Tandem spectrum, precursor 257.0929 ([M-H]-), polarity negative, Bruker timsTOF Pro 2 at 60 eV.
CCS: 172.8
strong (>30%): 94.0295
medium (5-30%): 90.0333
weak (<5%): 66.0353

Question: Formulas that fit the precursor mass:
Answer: C14H14N2O3 (-1.0 ppm), C8H20Cl2N4O (-4.8 ppm), C8H19ClN2O5 (+7.5 ppm), C13H19ClO3 (-8.1 ppm), C12H13F3N2O (+8.4 ppm); 24 CHNOPSFCl formulas within 10 ppm
Question: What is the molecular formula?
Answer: C14H14N2O3
Question: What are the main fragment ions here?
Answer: 94.0295 C5H4NO-, 90.0333 C6H4N-, 66.0353 C4H4N-
Question: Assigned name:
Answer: N-[5-(hydroxymethyl)-2-methylphenyl]-2-oxo-1,2-dihydropyridine-4-carboxamide
Question: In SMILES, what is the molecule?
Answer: Cc1ccc(CO)cc1NC(=O)c1cc[nH]c(=O)c1
